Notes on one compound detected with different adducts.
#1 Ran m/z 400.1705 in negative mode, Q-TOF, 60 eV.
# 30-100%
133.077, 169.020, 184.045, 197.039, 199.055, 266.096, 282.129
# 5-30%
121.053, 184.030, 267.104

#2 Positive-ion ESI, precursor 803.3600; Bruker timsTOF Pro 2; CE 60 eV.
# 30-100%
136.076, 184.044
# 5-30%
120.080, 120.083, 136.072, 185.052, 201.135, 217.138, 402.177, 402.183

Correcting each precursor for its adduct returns 401.1778 from 400.1705 as [M-H]-; 401.1764 from 803.3600 as [2M+H]+.
Question: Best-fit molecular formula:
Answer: C21H27N3O3S
Question: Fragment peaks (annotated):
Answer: from the [2M+H]+ precursor, 184.044 C8H10NO2S+, 136.076 C8H10NO+, 120.080 C8H10N+
Question: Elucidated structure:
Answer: CN(C)c1ccc(S(=O)(=O)NCC2CCN(C(=O)Cc3ccccc3)C2)cc1
